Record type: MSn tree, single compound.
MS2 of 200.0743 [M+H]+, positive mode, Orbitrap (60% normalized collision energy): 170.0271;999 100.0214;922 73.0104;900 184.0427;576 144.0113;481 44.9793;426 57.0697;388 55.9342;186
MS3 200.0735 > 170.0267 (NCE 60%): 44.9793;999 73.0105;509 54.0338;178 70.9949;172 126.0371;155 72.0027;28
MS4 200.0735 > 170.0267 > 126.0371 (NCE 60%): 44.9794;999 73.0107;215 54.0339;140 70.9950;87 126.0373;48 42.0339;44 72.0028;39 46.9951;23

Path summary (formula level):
C9H14NO2S+ -(C2H6)-> C7H8NO2S+ -(CO2)-> C6H8NS+
Q: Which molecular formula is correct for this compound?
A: C9H13NO2S
Q: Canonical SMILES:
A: Cc1nc(C(C)(C)C)sc1C(=O)O
